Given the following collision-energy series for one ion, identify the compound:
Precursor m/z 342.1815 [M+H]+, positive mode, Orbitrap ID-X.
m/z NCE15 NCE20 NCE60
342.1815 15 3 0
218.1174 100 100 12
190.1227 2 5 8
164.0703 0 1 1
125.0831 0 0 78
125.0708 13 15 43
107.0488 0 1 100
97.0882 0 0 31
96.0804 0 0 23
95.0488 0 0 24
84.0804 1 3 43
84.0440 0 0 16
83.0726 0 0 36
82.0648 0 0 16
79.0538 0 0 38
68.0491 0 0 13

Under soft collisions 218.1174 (C13H16NO2+) leads; under hard collisions 107.0488 (C7H7O+) leads.
Question: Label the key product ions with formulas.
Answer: 218.1174 C13H16NO2+; 125.0831 C7H11NO+; 125.0708 C6H9N2O+; 107.0488 C7H7O+; 97.0882 C6H11N+; 96.0804 C6H10N+; 95.0488 C6H7O+; 84.0804 C5H10N+
Question: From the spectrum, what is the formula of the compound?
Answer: C19H23N3O3
Question: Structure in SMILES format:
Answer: Cc1cc(OC2CCCN(C(=O)COc3ccccc3)C2)nc(C)n1
